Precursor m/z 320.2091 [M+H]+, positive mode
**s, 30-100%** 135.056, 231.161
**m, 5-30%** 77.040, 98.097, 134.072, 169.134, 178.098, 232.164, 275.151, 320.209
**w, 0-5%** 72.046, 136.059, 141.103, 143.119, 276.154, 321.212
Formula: C16H25N5O2
Precursor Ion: C16H26N5O2+
Smiles: CN(C)C(=O)N1CCN(C(=O)c2cc(C3CC3)[nH]n2)C(C)(C)C1
Name: 4-(5-cyclopropyl-1H-pyrazole-3-carbonyl)-N,N,3,3-tetramethylpiperazine-1-carboxamide
Instrument: Bruker timsTOF Pro 2
Collision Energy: 20/40/60 eV combined
